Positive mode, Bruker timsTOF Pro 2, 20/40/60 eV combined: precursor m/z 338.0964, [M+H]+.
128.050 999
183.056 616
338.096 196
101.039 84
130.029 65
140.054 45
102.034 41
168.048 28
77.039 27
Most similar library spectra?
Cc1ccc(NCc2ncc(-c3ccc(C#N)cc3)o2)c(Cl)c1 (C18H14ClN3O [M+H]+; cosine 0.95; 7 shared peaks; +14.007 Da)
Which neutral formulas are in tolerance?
C13H18F3N3S2 (-0.9 ppm), C18H15N3O2S (+1.9 ppm), C9H22Cl2FN5OS (-4.4 ppm), C12H17ClF5NO2 (+6.9 ppm); 84 CHNOPSFCl formulas within 10 ppm
Best-fit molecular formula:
C18H15N3O2S
Which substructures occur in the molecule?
nitrile, benzene ring, thiazole
Structure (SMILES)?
N#Cc1ccc(-c2cnc(Cn3c4c(sc3=O)CCCC4)o2)cc1
